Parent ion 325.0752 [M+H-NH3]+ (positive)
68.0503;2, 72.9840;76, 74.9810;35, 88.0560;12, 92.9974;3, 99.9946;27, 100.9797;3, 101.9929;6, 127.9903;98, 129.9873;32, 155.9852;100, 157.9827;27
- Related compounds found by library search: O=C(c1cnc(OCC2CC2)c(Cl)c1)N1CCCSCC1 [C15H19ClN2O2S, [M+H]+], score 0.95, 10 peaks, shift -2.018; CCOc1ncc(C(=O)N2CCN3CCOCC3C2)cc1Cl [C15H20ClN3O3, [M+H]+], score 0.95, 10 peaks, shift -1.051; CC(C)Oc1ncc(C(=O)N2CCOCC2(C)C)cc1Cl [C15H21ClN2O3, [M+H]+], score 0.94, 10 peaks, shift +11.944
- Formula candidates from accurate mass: C15H17ClFN3O3 (+0.7 ppm), C16H21ClNO3P (-0.8 ppm), C14H17FN3O4P (+1.2 ppm), C13H22ClFNO4P (-4.2 ppm), C12H21ClFN3O3S (-9.2 ppm); 77 CHNOPSFCl formulas within 10 ppm
- MolecularFormula: C15H17ClFN3O3
- Top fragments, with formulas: 155.9852 C6H3ClNO2+; 127.9903 C5H3ClNO+; 99.9946 C4H3ClN+; 88.0560 C4H7FN+
- Which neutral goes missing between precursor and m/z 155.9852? C9H12FNO
- In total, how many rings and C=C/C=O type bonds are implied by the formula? 8
- Functional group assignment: amide; pyridine; pyrrolidine; aryl chloride
- Structure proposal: NC(=O)C1CC(F)CN1C(=O)c1cnc(OCC2CC2)c(Cl)c1
- Instrument: Bruker timsTOF Pro 2
- CE: 60 eV
- Collision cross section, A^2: 174.8
